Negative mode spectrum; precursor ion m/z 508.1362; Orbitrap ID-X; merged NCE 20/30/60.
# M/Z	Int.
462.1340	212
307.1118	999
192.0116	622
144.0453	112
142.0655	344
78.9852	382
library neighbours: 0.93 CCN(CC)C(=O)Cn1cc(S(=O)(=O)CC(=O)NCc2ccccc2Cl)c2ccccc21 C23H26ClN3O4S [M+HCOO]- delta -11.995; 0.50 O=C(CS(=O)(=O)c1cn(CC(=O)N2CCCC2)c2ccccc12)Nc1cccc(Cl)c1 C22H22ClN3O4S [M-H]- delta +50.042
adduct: [M+HCOO]-
neutral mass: 463.1377
formula: C22H23F2N3O4S
fragments: 307.1118 C15H19N2O3S-, 78.9852 CH3O2S-
groups: amide, sulfone, benzene ring, indole, aryl fluoride
smiles: Fc1cc(F)ccc1NC(=O)CS(=O)(=O)c1cn(CC(=O)N(CC)CC)c2ccccc12
